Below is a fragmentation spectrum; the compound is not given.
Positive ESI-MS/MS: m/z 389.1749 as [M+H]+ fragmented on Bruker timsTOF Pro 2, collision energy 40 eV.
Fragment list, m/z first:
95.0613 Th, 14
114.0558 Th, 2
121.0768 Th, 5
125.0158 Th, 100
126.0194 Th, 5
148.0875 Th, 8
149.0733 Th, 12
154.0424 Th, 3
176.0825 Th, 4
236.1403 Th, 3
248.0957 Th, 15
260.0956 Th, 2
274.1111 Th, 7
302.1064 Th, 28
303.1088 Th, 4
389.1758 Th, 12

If [M+H]+ is correct, the neutral compound is 389.1749 - 1.0073 = 388.1676 Da.
Accurate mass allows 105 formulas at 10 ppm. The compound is C20H25ClN4O2 (+2.6 ppm, 10 rings plus double bonds).
Identify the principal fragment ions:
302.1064 C16H17ClN3O+, loss of morpholine (C4H9NO)
248.0957 C13H15ClN3+, loss of C7H11NO2
148.0875 C8H10N3+, loss of C12H16ClNO2
125.0158 C7H6Cl+, loss of C13H20N4O2; chlorobenzyl
95.0613 C5H7N2+, loss of C15H19ClN2O2
Bond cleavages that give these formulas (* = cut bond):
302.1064 *C(=O)C1CN(Cc2ccccc2Cl)CC1c1cnn(C)c1
248.0957 *C(CN(*)Cc1ccccc1Cl)c1cnn(C)c1
148.0875 *C1CN(*)CC1c1cnn(C)c1
125.0158 *Cc1ccccc1Cl
The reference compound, Cn1cc(C2CN(Cc3ccccc3Cl)CC2C(=O)N2CCOCC2)cn1, has the formula C20H25ClN4O2.
